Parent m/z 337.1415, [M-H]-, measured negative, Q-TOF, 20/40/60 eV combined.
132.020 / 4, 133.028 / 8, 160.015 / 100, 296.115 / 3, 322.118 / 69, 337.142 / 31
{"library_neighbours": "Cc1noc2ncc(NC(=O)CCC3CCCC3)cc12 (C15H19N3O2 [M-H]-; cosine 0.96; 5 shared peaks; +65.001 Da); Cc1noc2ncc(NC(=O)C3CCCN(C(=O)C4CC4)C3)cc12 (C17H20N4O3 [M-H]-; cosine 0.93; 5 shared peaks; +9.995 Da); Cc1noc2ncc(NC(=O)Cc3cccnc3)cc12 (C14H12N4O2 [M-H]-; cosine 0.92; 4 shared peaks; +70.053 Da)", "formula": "C17H18N6O2", "precursor_ion": "C17H17N6O2-", "rdbe": "12", "name": "N-{3-methyl-[1,2]oxazolo[5,4-b]pyridin-5-yl}-1-(pyrazin-2-yl)piperidine-4-carboxamide", "smiles": "Cc1noc2ncc(NC(=O)C3CCN(c4cnccn4)CC3)cc12"}
